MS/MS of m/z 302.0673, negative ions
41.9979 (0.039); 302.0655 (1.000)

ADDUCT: [M-H]-
CANDIDATE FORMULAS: C7H15ClFN5O5 (0.0 ppm), C15H13NO6 (+1.0 ppm), C13H13ClF3N3 (-1.4 ppm), C13H15F2NO3S (+1.7 ppm), C9H14F4N3O2P (-4.6 ppm); 23 CHNOPSFCl formulas within 5 ppm
FORMULA: C13H15F2NO3S
FRAGMENTS: 41.9979 CNO-
SMILES: CCCS(=O)(=O)NC(=O)c1cc(C2CC2)c(F)cc1F
NAME: 5-Cyclopropyl-2,4-difluoro-N-(propylsulfonyl)benzamide
INSTRUMENT: Orbitrap ID-X
COLLISION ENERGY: NCE 20%
